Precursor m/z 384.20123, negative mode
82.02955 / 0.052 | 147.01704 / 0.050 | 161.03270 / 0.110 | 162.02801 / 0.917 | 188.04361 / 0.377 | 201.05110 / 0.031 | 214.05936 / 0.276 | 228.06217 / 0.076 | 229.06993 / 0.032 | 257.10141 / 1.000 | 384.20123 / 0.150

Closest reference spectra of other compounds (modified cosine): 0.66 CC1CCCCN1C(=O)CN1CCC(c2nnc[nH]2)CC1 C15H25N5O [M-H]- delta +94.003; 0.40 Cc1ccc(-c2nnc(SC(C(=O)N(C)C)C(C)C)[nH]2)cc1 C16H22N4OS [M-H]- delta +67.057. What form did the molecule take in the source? [M-H]-. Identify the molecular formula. C18H26F3N5O. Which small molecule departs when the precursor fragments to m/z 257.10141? C7H13NO. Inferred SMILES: O=C(CN1CCC(Nc2cc(C(F)(F)F)ncn2)CC1)N1CCCCCC1. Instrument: Orbitrap ID-X. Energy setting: NCE 60%.
